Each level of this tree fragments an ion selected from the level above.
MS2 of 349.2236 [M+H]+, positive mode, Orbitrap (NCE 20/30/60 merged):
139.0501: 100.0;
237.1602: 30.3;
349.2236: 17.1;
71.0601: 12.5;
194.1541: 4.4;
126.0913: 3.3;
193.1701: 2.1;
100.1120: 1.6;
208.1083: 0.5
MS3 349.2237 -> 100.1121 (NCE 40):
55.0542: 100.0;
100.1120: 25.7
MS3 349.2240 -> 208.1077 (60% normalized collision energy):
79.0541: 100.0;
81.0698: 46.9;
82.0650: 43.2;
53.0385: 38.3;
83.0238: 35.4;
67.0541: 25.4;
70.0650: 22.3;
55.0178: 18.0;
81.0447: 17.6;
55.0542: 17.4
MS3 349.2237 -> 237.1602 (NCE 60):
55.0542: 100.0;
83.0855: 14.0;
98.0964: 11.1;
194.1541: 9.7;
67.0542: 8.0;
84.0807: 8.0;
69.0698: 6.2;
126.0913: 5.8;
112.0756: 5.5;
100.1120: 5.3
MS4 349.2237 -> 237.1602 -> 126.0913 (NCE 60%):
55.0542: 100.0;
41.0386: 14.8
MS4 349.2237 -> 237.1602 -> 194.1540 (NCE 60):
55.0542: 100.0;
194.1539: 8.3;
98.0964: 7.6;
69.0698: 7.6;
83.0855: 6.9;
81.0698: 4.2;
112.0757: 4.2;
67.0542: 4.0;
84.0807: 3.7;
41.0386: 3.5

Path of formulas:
C18H29N4O3+ -(C12H15N3O3)-> C6H14N+
C18H29N4O3+ -(C8H15NO)-> C10H14N3O2+
C18H29N4O3+ -(C5H8N2O)-> C13H21N2O2+ -(C6H9NO)-> C7H12NO+
C18H29N4O3+ -(C5H8N2O)-> C13H21N2O2+ -(CHNO)-> C12H20NO+
Formula: C18H28N4O3
Smiles: COc1nn(C)cc1C(=O)N1CCC(C(=O)N2CCCC(C)C2)CC1
